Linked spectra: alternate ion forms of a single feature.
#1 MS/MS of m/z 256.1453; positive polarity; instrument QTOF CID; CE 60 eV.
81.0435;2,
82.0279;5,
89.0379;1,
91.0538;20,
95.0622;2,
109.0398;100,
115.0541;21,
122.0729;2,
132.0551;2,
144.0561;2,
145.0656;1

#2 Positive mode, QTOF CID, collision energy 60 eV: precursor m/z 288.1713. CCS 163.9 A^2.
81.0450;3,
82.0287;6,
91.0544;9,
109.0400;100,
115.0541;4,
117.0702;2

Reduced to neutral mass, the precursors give 287.1642 from 256.1453 as [M+H-CH3OH]+, 287.1640 from 288.1713 as [M+H]+.
formula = C16H21N3O2
fragments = from the [M+H-CH3OH]+ precursor, 115.0541 C9H7+, 109.0398 C5H5N2O+, 91.0538 C7H7+
smiles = COCC(Cc1ccccc1)N(C)C(=O)c1cnn(C)c1
name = N-(1-methoxy-3-phenylpropan-2-yl)-N,1-dimethyl-1H-pyrazole-4-carboxamide
